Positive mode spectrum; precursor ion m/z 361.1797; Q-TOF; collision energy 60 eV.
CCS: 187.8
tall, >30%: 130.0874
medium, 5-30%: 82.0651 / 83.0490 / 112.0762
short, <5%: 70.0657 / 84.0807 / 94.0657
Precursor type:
[M+H]+
Suggest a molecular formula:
C16H28N2O5S
Can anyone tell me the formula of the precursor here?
C16H29N2O5S+
Peak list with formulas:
130.0874 C6H12NO2+; 112.0762 C6H10NO+; 94.0657 C6H8N+; 83.0490 C5H7O+; 82.0651 C5H8N+; 70.0657 C4H8N+
What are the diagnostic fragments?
70.0657 = pyrrolinium (proline/pyrrolidine immonium)
Proposed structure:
O=C(CN1CC(O)CC1CO)N(C1CCCC1)C1CCS(=O)(=O)C1
